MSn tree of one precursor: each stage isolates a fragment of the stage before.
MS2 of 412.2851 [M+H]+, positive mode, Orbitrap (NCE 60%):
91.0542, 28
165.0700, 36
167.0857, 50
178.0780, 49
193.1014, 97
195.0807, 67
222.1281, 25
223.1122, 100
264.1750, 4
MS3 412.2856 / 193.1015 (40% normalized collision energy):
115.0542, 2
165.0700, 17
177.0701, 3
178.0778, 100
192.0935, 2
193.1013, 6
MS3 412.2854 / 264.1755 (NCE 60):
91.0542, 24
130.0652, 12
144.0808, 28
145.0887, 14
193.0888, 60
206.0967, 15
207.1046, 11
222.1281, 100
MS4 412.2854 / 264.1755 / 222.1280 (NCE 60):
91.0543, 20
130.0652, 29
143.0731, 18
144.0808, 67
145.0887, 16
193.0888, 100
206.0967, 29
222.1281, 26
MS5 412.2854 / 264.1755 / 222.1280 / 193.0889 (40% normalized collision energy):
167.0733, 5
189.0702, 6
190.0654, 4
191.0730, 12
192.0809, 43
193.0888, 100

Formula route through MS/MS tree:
C26H38NO3+, minus C11H25NO3 gives C15H13+
C26H38NO3+, minus C7H16O3 gives C19H22N+, minus C3H6 gives C16H16N+, minus C2H5 gives C14H11N+
- What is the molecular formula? C26H37NO3
- Class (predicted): Benzenoids > Benzene and substituted derivatives > Diphenylmethanes
- Structure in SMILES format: CC(C)C(=O)Oc1ccc(CO)cc1C(CCN(C(C)C)C(C)C)c1ccccc1
- Which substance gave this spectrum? Fesoterodine
